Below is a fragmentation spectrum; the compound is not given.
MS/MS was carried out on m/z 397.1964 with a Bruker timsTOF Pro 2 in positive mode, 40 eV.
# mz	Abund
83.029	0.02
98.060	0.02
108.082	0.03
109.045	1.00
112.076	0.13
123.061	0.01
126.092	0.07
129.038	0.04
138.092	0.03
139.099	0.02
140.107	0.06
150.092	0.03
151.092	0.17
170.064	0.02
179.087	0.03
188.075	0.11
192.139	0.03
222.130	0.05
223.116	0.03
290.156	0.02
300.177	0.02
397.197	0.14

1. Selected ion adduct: [M+H]+
2. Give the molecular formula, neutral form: C20H29FN2O3S
3. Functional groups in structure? amide; benzene ring; morpholine; aryl fluoride
4. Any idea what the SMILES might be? CN=S1(=O)CCC2(CC1)CN(C(=O)C(C)CCc1ccccc1F)CCO2
